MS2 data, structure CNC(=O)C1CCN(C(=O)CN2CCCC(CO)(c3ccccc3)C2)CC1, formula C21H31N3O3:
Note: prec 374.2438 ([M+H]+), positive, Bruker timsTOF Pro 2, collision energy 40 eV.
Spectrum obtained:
strong, above 30% of base peak: 204.139 [C13H18NO+] | medium, 5-30%: 98.097 [C6H12N+] 186.128 [C13H16N+] | weak, below 5%: 143.087 [C11H11+] 374.244 [C21H32N3O3+]
CCS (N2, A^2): 188.5
